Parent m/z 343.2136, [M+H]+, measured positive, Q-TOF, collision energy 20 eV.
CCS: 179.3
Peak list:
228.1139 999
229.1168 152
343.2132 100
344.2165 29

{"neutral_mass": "342.2056", "precursor_ion": "C19H27N4O2+", "fragments": "228.1139 C13H14N3O+", "formula": "C19H26N4O2", "rdbe": "9", "groups": "urea; benzene ring; morpholine; imidazole", "smiles": "CCC1COCCN1C(=O)NCc1nccn1CCc1ccccc1", "name": "3-ethyl-N-{[1-(2-phenylethyl)-1H-imidazol-2-yl]methyl}morpholine-4-carboxamide"}
